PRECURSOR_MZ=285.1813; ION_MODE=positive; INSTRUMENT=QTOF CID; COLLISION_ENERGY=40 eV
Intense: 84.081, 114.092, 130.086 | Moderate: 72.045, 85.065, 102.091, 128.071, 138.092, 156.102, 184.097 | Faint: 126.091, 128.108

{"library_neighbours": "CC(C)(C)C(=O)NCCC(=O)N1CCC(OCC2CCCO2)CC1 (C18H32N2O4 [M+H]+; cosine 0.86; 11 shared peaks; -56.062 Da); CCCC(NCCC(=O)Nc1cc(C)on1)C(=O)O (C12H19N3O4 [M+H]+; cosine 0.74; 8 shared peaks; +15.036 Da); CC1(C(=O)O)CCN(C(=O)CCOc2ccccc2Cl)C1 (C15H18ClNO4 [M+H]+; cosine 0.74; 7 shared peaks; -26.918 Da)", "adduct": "[M+H]+", "candidate_formulas": "C14H24N2O4 (+1.5 ppm), C9H25ClN6O2 (+4.5 ppm), C13H27F2O2P (+8.3 ppm); 13 CHNOPSFCl formulas within 10 ppm", "formula": "C14H24N2O4", "groups": "carboxylic acid, amide, piperidine", "smiles": "CC(C)(C)C(=O)NCCC(=O)N1CCCCC1C(=O)O"}
